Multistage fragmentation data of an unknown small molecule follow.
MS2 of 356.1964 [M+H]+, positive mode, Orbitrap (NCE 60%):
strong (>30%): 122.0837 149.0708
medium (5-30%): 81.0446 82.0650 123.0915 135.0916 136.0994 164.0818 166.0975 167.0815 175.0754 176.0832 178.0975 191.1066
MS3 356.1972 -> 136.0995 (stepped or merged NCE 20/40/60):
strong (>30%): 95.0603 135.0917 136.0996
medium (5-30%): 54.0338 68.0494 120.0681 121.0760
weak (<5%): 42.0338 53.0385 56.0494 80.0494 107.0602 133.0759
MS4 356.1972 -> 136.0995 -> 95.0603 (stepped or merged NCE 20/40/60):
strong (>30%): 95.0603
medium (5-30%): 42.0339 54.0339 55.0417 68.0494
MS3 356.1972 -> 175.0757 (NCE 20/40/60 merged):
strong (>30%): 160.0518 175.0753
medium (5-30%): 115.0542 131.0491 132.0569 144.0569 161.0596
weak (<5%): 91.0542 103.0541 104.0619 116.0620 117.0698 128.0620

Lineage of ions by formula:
C20H26N3O3+ -(C9H15N3O)-> C11H11O2+
- What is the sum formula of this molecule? C20H25N3O3
- Compound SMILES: COc1ccc(C2CCCN2C(=O)c2cnc3n2CCCC3)c(OC)c1
